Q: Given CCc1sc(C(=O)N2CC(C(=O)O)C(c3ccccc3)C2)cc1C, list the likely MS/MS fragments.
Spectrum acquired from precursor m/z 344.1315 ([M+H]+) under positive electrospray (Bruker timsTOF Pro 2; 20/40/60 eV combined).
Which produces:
Big peaks (> 30 %): 153.0378
Mid-size peaks (5–30 %): 344.1321 / 155.0343 / 138.0143 / 110.0193 / 91.0550
Small peaks (≤ 5 %): 129.0705
CCS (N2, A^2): 184.1
